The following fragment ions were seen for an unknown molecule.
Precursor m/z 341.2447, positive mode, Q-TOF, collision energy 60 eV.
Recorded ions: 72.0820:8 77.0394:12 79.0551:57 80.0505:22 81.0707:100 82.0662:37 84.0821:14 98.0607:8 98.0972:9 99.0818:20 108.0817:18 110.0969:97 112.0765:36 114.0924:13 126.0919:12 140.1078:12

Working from [M+H]+: M = 341.2447 - 1.0073 = 340.2374 Da.
Q: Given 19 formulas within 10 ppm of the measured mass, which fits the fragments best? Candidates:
C19H28N6 -0.4 ppm, 84%
C18H32N2O4 +3.6 ppm, 100%
C16H29FN6O -3.7 ppm, 100%
C18H33ClN4 -5.7 ppm, 84%
Tie-break: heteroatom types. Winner C18H32N2O4 (+3.6 ppm, RDBE 4); runner-up C16H29FN6O needs more element kinds.
Explaining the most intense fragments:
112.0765 C6H10NO+, loss of C12H23NO3
110.0969 C7H12N+, loss of C11H21NO4
99.0818 C6H11O+, loss of C12H22N2O3
82.0662 C5H8N+, loss of C13H25NO4
81.0707 C6H9+, loss of C12H24N2O4
80.0505 C5H6N+, loss of C13H27NO4
79.0551 C6H7+, loss of C12H26N2O4
Solution: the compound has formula C18H32N2O4 and SMILES CCN1CCC2OCCN(C(=O)C(C)OCC3CCCCO3)C2C1.
